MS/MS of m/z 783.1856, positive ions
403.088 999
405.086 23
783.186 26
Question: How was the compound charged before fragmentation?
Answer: [2M+Na]+
Question: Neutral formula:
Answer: C16H20N4O3S2
Question: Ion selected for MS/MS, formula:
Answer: C32H40N8NaO6S4+
Question: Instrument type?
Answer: Bruker timsTOF Pro 2
Question: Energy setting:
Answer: 20 eV
Question: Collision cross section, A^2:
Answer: 276.0
